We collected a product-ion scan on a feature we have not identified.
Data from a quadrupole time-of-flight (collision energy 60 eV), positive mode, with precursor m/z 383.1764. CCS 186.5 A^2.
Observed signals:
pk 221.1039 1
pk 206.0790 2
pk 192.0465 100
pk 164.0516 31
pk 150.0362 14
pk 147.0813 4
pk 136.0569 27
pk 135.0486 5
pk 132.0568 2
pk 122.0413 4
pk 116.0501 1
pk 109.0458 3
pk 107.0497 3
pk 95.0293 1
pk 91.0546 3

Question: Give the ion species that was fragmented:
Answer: [M+H]+
Question: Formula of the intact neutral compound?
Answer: C22H23FN2O3
Question: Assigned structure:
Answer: CCOc1ccc(C2CCCN2C(=O)c2cc3c(cc2F)NC(=O)CC3)cc1
Question: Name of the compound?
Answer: 6-[2-(4-ethoxyphenyl)pyrrolidine-1-carbonyl]-7-fluoro-1,2,3,4-tetrahydroquinolin-2-one
